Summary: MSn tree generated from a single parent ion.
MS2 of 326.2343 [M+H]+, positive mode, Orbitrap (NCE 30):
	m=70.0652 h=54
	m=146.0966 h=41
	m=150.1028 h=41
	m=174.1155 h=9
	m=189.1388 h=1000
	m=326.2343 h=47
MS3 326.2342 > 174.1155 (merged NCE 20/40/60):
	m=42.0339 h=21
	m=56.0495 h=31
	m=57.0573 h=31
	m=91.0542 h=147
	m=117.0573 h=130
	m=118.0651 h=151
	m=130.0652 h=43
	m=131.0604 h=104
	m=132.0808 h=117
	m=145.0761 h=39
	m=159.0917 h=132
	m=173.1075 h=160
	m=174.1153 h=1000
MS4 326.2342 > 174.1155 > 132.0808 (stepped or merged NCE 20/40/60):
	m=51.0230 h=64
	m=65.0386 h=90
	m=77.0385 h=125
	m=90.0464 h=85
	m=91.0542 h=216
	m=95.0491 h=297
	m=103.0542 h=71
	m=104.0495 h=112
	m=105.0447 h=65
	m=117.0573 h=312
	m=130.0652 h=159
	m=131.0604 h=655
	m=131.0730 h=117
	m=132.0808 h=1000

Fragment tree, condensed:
C19H28N5+ -(C8H14N3)-> C11H14N2+ -(C2H4N)-> C9H10N+
FORMULA: C19H27N5
NAME: Dapiprazole
SMILES: Cc1ccccc1N1CCN(CCc2nnc3n2CCCC3)CC1
